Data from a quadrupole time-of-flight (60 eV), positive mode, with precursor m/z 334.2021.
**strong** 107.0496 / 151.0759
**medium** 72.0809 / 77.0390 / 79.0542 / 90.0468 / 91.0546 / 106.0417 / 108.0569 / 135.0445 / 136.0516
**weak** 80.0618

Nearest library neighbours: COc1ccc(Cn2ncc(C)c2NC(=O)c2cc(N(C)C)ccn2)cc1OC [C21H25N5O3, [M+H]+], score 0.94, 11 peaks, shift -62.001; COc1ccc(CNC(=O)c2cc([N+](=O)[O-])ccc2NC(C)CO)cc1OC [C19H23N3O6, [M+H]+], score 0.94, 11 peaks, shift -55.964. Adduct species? [M+H]+. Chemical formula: C19H27NO4. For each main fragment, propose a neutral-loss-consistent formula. 151.0759 C9H11O2+, 135.0445 C8H7O2+, 108.0569 C7H8O+, 107.0496 C7H7O+, 91.0546 C7H7+. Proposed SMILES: CC1(C)CN(C(=O)Cc2ccc(OC)c(OC)c2)C2CCCC2O1.
